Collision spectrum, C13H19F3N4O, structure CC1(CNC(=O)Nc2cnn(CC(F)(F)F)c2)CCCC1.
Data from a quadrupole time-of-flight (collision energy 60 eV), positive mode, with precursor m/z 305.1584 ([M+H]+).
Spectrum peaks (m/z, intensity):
{"peak_list": [[96.057, 26], [110.022, 82], [112.037, 38], [119.042, 57], [122.036, 100, "C5H4N3O+"], [139.048, 47], [172.033, 43, "C6H4F2N3O+"], [192.038, 56, "C6H5F3N3O+"]]}
